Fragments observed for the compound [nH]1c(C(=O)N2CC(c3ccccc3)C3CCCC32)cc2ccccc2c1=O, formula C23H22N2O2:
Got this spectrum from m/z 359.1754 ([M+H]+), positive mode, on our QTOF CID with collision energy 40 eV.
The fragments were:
(89.0386,4) = C7H5+
(91.0541,4) = C7H7+
(129.0703,5) = C10H9+
(144.0450,100) = C9H6NO+
(172.0400,54) = C10H6NO2+
(201.0663,3) = C11H9N2O2+
Ion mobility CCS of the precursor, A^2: 187.9
